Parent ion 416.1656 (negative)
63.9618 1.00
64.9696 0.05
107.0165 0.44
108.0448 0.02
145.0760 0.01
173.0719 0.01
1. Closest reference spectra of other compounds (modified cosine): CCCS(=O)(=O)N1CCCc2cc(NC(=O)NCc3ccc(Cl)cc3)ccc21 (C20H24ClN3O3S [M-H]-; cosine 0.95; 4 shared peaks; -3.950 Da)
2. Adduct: [M-H]-
3. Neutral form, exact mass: 417.1722
4. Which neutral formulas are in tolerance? C21H27N3O4S (+1.6 ppm), C22H23N7S (-1.6 ppm), C11H25F6N7OS (-4.0 ppm), C22H28FN3S2 (+4.8 ppm); 65 CHNOPSFCl formulas within 5 ppm
5. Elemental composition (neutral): C21H27N3O4S
6. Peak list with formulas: 107.0165 C3H7O2S-; 64.9696 HO2S-; 63.9618 O2S-
7. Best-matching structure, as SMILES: CCCS(=O)(=O)N1CCCc2cc(NC(=O)Nc3ccccc3OCC)ccc21
8. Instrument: Orbitrap ID-X
9. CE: 60% (normalized)
